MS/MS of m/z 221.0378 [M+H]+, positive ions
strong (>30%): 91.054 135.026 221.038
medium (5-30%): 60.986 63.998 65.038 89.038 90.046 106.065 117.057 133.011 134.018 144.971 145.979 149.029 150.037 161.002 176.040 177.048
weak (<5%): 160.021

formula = C10H8N2O2S
precursor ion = C10H9N2O2S+
fragments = 177.048 C9H9N2S+; 176.040 C9H8N2S+; 89.038 C7H5+
smiles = Nc1nc(-c2ccc(C(=O)O)cc2)cs1
instrument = Orbitrap ID-X, MSn scans merged into one pseudo-MS2
collision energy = merged NCE 20/40/45/60
